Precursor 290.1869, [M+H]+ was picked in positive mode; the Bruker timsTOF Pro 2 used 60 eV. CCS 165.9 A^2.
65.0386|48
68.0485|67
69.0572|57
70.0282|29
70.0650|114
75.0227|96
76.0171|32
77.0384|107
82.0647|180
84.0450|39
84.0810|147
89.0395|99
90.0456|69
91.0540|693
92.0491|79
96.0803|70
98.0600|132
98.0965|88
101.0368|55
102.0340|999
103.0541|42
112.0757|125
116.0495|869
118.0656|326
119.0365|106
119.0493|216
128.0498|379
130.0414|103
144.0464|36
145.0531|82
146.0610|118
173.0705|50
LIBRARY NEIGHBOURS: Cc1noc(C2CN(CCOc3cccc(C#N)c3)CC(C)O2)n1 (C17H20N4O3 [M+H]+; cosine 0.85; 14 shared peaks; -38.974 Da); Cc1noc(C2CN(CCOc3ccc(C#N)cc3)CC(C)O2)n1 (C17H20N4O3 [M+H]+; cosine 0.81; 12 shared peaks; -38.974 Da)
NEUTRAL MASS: 289.1790
CANDIDATE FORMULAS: C13H24FN3O3 (-1.9 ppm), C16H23N3O2 (+2.1 ppm), C11H23F4N3O (+6.6 ppm), C9H20FN9O (+7.4 ppm), C13H27N3O2S (-9.6 ppm); 9 CHNOPSFCl formulas within 10 ppm
FORMULA: C16H23N3O2
FRAGMENTS: 128.0498 C9H6N+, 118.0656 C8H8N+, 116.0495 C8H6N+, 102.0340 C7H4N+, 91.0540 C7H7+
SMILES: CN(C)CC1CN(CCOc2ccc(C#N)cc2)CCO1
